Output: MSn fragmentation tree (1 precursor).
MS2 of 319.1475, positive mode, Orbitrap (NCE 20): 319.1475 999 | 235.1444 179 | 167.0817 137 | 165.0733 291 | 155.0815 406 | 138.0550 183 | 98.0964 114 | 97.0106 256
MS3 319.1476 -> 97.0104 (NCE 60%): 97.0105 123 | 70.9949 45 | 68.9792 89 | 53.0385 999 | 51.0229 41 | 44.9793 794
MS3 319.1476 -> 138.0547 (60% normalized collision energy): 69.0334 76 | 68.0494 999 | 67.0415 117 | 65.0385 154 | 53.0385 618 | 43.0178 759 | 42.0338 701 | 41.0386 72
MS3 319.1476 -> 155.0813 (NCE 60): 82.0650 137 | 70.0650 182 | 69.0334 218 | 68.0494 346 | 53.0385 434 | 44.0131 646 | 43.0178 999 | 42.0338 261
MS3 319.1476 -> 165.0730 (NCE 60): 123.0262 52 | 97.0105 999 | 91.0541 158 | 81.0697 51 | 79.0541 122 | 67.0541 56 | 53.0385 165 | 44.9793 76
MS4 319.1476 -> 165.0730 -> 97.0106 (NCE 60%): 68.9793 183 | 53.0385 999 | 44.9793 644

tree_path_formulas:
C17H23N2O2S+ -(C12H18N2O2)-> C5H5S+
C17H23N2O2S+ -(C10H15NS)-> C7H8NO2+
C17H23N2O2S+ -(C10H12S)-> C7H11N2O2+
C17H23N2O2S+ -(C7H10N2O2)-> C10H13S+ -(C5H8)-> C5H5S+
Ion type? [M+H]+. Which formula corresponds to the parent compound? C17H22N2O2S. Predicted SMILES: Cc1noc(C)c1CC(=O)NCC1(c2cccs2)CCCC1.
